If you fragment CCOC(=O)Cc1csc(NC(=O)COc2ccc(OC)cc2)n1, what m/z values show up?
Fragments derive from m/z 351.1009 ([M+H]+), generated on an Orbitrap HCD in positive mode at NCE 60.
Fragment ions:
186.0457 39 <C7H10N2O2S+>; 176.0706 8; 158.0144 19 <C5H6N2O2S+>; 143.0272 5 <C5H7N2OS+>; 138.9959 17 <C5H3N2OS+>; 137.0595 31 <C8H9O2+>; 135.0551 6; 127.0324 5 <C5H7N2S+>; 126.0244 7 <C5H6N2S+>; 125.0594 7 <C7H9O2+>; 125.0166 100 <C5H5N2S+>; 114.0244 13 <C4H6N2S+>; 113.0166 70 <C4H5N2S+>; 112.0087 33 <C4H4N2S+>; 111.0136 9 <C5H5NS+>; 109.0646 22 <C7H9O+>; 98.0058 4 <C4H4NS+>; 95.0489 8 <C6H7O+>; 79.0541 5 <C6H7+>; 70.9948 11
